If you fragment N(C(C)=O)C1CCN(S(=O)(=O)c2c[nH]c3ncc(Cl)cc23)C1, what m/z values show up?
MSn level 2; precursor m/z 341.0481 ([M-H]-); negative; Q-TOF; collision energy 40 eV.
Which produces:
Tall, >30% | 149.999, 165.994, 213.961 [C7H3ClN2O2S-]
Medium, 5-30% | 341.048 [C13H14ClN4O3S-]
Ion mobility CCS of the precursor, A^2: 166.7
